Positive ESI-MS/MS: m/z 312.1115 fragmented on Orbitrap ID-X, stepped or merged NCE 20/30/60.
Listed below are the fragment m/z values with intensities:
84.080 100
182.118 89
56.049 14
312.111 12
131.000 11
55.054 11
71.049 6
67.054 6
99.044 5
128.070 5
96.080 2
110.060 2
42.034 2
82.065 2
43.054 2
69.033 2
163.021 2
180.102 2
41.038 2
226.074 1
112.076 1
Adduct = [M+H]+
Formula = C14H18ClN3O3
Precursor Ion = C14H19ClN3O3+
Diagnostic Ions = 84.080 = tetrahydropyridinium (piperidine type)
Smiles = O=C(C1CCCO1)N1CCC(Oc2ncc(Cl)cn2)CC1
